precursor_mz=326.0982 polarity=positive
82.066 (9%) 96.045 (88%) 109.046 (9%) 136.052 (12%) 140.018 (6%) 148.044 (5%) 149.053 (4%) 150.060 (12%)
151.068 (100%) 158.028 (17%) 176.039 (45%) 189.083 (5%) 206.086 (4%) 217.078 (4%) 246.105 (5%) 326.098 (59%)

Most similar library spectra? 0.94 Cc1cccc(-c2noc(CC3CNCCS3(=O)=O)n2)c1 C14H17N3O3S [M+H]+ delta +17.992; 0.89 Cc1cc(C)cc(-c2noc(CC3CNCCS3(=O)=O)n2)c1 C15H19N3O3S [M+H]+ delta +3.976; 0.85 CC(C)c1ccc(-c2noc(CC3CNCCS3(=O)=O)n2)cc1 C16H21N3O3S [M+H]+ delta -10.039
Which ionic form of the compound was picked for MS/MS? [M+H]+
How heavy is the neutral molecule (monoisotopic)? 325.0896
Formula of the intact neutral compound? C14H16FN3O3S
Structure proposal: Cc1ccc(-c2noc(CC3CNCCS3(=O)=O)n2)c(F)c1
Instrument: Bruker timsTOF Pro 2
Collision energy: 20/40/60 eV combined
